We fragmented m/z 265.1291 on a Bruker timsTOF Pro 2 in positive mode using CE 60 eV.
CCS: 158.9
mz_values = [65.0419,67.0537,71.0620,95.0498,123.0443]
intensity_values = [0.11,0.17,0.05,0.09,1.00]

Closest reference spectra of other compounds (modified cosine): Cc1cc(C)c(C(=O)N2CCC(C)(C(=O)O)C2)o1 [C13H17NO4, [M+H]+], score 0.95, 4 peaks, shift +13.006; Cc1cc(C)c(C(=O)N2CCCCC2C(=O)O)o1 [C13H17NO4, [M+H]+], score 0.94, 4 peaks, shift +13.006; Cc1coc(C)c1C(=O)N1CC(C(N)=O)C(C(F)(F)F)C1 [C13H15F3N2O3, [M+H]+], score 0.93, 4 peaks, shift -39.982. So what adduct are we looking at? [M+H]+. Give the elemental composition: C12H16N4O3. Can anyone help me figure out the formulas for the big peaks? 123.0443 C7H7O2+, 95.0498 C6H7O+, 67.0537 C5H7+. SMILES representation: Cc1coc(C)c1C(=O)NCc1nc(N(C)C)no1.
